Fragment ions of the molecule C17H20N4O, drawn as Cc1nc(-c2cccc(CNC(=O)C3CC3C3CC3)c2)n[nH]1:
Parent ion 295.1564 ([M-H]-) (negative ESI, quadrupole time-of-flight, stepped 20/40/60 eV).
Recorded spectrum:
faint, <5%: 187.097 196.077 241.109 [C13H13N4O-]
moderate, 5-30%: 158.071 [C9H8N3-] 213.079 [C11H9N4O-]
intense, >30%: 185.083 [C10H9N4-] 295.157 [C17H19N4O-]
Collision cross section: 186.9
